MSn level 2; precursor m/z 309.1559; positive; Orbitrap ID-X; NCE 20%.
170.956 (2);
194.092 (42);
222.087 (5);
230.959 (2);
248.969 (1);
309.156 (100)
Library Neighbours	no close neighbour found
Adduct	[M+H]+
Neutral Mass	308.1485
Formula	C14H20N4O4
Fragments	222.087 C10H12N3O3+, 194.092 C9H12N3O2+
Rdbe	7
Smiles	COc1cnc(N2CCOC(C(=O)N3CCOCC3)C2)nc1
Name	4-(5-methoxypyrimidin-2-yl)-2-(morpholine-4-carbonyl)morpholine
